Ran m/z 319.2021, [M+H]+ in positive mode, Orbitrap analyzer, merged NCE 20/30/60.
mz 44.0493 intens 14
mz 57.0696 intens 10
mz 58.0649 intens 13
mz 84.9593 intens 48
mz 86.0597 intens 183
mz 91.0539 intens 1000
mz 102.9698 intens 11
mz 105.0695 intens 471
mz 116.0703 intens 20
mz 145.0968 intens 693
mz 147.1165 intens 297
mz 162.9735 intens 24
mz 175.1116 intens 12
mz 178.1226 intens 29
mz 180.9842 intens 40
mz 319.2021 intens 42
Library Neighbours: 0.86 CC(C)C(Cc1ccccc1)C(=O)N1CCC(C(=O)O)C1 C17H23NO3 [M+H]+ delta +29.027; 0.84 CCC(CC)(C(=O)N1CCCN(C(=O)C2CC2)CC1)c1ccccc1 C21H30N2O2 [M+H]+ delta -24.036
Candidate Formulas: C18H26N2O3 (+1.5 ppm), C16H28F2N2S (+2.2 ppm), C8H24F2N8O3 (+2.8 ppm); 9 CHNOPSFCl formulas within 5 ppm
Formula: C18H26N2O3
Fragments: 145.0968 C6H13N2O2+, 105.0695 C8H9+, 91.0539 C7H7+
Smiles: CNC(=O)C1CN(C(=O)C(Cc2ccccc2)C(C)C)CCO1
